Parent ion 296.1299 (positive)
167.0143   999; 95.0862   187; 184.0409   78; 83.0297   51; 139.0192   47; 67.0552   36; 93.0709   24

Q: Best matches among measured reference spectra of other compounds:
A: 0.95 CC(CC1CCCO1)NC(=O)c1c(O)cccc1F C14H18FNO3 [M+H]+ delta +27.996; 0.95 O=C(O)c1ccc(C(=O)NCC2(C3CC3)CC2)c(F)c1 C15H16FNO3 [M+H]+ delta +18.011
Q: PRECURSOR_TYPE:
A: [M+H]+
Q: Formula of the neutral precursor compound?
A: C15H18FNO4
Q: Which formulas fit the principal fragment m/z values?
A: 184.0409 C8H7FNO3+, 167.0143 C8H4FO3+, 95.0862 C7H11+
Q: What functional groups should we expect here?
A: carboxylic acid, amide, alcohol, benzene ring, aryl fluoride
Q: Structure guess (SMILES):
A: O=C(O)c1ccc(C(=O)NCC2CCCCC2O)c(F)c1
Q: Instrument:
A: Bruker timsTOF Pro 2
Q: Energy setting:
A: 40 eV
Q: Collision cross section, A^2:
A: 169.3
